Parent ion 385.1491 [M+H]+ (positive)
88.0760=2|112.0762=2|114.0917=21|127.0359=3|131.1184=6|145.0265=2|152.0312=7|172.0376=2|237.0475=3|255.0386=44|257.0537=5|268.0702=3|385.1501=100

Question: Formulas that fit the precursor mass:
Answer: C17H19F3N4O3 (+2.3 ppm), C13H24F4O8 (+2.8 ppm), C15H24N6O2S2 (+4.2 ppm), C13H26FN4O4PS (+5.7 ppm), C17H25FN4OS2 (-9.3 ppm); 122 CHNOPSFCl formulas within 10 ppm
Question: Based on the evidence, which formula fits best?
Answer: C17H19F3N4O3
Question: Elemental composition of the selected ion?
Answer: C17H20F3N4O3+
Question: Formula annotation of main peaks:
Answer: 255.0386 C11H6F3N2O2+; 131.1184 C6H15N2O+; 114.0917 C6H12NO+
Question: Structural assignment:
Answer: CN1CCOC(CNC(=O)c2nn(-c3ccccc3C(F)(F)F)cc2O)C1
Question: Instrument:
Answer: Bruker timsTOF Pro 2
Question: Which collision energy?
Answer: 20/40/60 eV combined
Question: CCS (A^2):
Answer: 191.3
